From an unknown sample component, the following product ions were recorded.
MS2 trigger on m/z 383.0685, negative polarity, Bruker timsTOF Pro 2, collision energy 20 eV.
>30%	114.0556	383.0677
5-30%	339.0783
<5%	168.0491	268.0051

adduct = [M-H]-
formula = C17H15F3N2O3S
smiles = O=C(O)C1CCCN1C(=O)Cc1csc(-c2cccc(C(F)(F)F)c2)n1
